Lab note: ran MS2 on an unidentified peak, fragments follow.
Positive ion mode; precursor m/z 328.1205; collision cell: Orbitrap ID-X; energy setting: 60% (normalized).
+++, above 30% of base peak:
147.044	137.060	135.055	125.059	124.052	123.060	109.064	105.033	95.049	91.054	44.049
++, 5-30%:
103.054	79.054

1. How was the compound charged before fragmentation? [M+H]+
2. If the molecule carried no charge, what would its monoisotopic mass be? 327.1140
3. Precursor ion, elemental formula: C15H22NO5S+
4. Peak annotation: 124.052 C7H8O2+; 109.064 C7H9O+; 105.033 C7H5O+
5. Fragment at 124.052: C7H8O2+
6. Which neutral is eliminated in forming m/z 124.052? C8H14NO3S
7. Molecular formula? C15H21NO5S
8. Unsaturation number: 6
9. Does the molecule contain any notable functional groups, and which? amide; methoxy; benzene ring
10. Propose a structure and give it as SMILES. COc1ccc(OCC(=O)N(C)C2(C)CCS(=O)(=O)C2)cc1
